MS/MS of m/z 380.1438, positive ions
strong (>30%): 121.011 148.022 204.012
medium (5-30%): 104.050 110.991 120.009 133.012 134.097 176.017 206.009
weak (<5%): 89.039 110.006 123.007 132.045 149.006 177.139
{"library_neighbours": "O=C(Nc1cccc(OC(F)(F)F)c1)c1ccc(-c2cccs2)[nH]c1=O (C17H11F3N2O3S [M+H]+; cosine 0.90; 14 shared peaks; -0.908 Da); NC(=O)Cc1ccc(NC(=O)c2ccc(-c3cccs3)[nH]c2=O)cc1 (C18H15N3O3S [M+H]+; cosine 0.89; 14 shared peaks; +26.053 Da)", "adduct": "[M+H]+", "formula": "C21H21N3O2S", "smiles": "Cc1cccc(N2CCN(C(=O)c3ccc(-c4cccs4)[nH]c3=O)CC2)c1", "instrument": "Bruker timsTOF Pro 2", "collision_energy": "60 eV", "ccs": "193.1"}
